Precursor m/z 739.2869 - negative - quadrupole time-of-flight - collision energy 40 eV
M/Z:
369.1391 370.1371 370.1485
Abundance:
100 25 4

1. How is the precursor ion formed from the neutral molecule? [2M-H]-
2. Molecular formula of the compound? C19H22N4O2S
3. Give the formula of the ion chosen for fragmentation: C38H43N8O4S2-
